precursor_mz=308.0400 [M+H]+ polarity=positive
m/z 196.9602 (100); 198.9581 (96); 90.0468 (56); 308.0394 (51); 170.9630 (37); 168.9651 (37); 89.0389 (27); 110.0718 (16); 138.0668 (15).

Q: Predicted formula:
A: C13H14BrN3O
Q: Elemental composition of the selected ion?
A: C13H15BrN3O+
Q: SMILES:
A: Cc1ccc(C(=O)N(C)c2cnn(C)c2)c(Br)c1
Q: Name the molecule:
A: 2-bromo-N,4-dimethyl-N-(1-methyl-1H-pyrazol-4-yl)benzamide
Q: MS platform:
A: Bruker timsTOF Pro 2
Q: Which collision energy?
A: 20/40/60 eV combined
Q: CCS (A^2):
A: 165.0
